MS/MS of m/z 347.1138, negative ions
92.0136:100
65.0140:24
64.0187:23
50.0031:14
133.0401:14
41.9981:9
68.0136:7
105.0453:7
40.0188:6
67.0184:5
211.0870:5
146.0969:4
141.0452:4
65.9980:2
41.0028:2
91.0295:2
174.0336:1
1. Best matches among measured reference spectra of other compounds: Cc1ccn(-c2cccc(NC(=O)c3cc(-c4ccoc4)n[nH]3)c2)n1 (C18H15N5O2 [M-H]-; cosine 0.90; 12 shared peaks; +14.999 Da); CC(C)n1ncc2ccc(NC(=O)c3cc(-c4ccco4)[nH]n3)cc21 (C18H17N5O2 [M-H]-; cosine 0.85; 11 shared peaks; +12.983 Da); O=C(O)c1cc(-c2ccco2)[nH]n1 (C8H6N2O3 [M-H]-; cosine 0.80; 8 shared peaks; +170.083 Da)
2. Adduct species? [M-H]-
3. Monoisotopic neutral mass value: 348.1222
4. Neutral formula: C19H16N4O3
5. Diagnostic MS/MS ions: 41.9981 = cyanate
6. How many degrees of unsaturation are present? 14
7. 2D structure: Cc1nc(-c2cccc(NC(=O)c3cc(-c4ccco4)[nH]n3)c2)oc1C
8. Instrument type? Orbitrap ID-X
9. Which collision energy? NCE 60%
